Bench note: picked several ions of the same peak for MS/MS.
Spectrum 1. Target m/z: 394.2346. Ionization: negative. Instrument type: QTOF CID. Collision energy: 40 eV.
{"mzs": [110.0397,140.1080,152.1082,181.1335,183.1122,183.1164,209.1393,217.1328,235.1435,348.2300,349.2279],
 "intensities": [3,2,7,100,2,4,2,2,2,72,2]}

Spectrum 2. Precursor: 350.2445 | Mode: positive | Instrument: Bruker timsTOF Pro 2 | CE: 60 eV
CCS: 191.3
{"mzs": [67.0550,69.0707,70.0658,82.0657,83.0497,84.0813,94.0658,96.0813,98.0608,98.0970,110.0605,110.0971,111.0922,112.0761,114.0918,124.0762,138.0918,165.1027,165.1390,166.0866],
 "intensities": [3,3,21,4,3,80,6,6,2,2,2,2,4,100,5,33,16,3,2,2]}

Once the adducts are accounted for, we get 349.2364 from 394.2346 as [M+HCOO]-; 349.2372 from 350.2445 as [M+H]+.
Elemental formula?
C19H31N3O3
Major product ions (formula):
from the [M+H]+ precursor, 138.0918 C8H12NO+; 124.0762 C7H10NO+; 112.0761 C6H10NO+; 84.0813 C5H10N+; 70.0658 C4H8N+
Output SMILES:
O=C(NCC1CC1)C1CCCN(C(=O)C2CN(C3CCOCC3)C2)C1
